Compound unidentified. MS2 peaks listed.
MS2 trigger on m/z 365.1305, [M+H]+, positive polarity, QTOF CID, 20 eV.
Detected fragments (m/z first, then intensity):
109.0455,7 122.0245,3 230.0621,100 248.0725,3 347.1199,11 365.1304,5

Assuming [M+H]+, subtracting the adduct gives 365.1305 - 1.0073 = 364.1232 Da for the neutral.
Note: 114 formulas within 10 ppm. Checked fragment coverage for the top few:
C15H23Cl2FN4O -0.2 ppm, 100%
C14H17FN8OS +0.6 ppm, 100%
C18H18F2N2O4 -0.7 ppm, 100%
C21H17FN2O3 +2.5 ppm, 100%
C11H15F3N8O3 +3.6 ppm, 100%
Product-ion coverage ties C21H17FN2O3 with C18H18F2N2O4; formula assigned as C21H17FN2O3 (+2.5 ppm, RDBE 14).
Interpreting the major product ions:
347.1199 C21H16FN2O2+, loss of water (H2O)
230.0621 C13H9FNO2+, loss of C8H9NO
109.0455 C7H6F+, loss of C14H12N2O3; fluorobenzyl
The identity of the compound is C1OCc2cc(NC(=O)c3cccnc3OCc3ccccc3F)ccc21, formula C21H17FN2O3.
Alternative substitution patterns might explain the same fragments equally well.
